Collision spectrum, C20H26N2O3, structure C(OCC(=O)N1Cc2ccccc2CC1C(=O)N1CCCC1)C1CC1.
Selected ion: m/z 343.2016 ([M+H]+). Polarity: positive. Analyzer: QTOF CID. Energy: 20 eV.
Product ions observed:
high (30-100%):
272.130 [C16H18NO3+] 273.131 190.089 244.133 [C15H18NO2+]
mid (5-30%):
278.163
